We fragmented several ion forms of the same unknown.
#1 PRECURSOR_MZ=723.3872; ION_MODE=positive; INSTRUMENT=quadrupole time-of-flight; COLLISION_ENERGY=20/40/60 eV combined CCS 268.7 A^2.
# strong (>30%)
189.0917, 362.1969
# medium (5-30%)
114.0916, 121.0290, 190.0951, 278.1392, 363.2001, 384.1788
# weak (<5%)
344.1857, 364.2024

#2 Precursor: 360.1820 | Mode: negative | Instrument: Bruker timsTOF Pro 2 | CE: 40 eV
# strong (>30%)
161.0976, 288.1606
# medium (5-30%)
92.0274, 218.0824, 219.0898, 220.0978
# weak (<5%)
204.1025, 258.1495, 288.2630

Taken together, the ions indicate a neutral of 361.1900 from 723.3872 as [2M+H]+, 361.1893 from 360.1820 as [M-H]-.
Q: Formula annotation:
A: C20H27NO5
Q: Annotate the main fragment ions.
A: from the [2M+H]+ precursor, 362.1969 C20H28NO5+; 278.1392 C15H20NO4+; 189.0917 C12H13O2+; 121.0290 C7H5O2+; 114.0916 C6H12NO+
Q: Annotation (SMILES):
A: O=C(O)CCN(C(=O)c1cccc(OC2CCCC2)c1)C1CCOCC1
